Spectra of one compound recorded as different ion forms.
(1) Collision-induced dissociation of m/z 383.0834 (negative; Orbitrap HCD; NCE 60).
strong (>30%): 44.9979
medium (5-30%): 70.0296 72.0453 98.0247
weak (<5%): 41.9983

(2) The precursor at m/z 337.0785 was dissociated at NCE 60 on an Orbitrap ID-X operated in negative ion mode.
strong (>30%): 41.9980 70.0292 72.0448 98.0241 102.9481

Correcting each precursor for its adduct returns 338.0852 from 383.0834 as [M+HCOO]-, 338.0858 from 337.0785 as [M-H]-.
Which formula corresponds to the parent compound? C16H19ClN2O2S
Determine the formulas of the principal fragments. from the [M+HCOO]- precursor, 98.0247 C4H4NO2-; 72.0453 C3H6NO-; 70.0296 C3H4NO-; 41.9983 CNO-
Best-matching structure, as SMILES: CC(O)(CNC(=O)NCc1ccc(Cl)cc1)Cc1ccsc1
